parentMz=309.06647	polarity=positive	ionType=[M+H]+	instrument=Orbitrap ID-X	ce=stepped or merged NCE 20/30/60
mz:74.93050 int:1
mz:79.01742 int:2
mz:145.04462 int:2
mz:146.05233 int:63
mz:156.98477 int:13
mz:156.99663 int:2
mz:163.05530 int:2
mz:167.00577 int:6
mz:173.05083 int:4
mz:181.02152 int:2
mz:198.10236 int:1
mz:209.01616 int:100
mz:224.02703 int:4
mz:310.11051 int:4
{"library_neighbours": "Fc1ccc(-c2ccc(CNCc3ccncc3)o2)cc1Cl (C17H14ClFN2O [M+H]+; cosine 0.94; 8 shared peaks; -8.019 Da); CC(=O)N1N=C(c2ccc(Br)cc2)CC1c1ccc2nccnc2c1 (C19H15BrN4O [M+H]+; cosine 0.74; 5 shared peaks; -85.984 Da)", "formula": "C12H10ClFN6O", "fragments": "224.02703 C11H8ClFNO+; 209.01616 C11H7ClFO+; 167.00577 C9H5ClF+; 146.05233 C10H7F+", "groups": "benzene ring; furan; aryl fluoride; aryl chloride", "smiles": "Nc1nnnn1NCc1ccc(-c2ccc(F)c(Cl)c2)o1"}
